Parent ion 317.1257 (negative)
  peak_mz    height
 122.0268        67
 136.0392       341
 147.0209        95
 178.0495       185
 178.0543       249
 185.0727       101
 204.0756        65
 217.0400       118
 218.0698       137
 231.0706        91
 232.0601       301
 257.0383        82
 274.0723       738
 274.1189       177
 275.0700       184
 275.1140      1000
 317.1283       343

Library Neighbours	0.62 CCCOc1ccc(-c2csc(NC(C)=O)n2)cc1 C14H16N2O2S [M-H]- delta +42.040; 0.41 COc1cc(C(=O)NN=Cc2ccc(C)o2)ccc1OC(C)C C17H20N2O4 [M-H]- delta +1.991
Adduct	[M-H]-
Candidate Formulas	C15H18N4O4 (+0.5 ppm), C13H26ClF2O2P (+0.9 ppm), C11H25F2N2O2PS (-4.0 ppm), C13H25F3OS2 (+9.7 ppm); 44 CHNOPSFCl formulas within 10 ppm
Formula	C15H18N4O4
Fragments	275.1140 C13H15N4O3-, 274.0723 C12H10N4O4-, 185.0727 C11H9N2O-
Name	3-(5-methyl-1,2-oxazol-3-yl)-1-[(4-nitrophenyl)methyl]-1-(propan-2-yl)urea
Smiles	Cc1cc(NC(=O)N(Cc2ccc([N+](=O)[O-])cc2)C(C)C)no1
Instrument	Bruker timsTOF Pro 2
Collision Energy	20 eV
Ccs	180.8
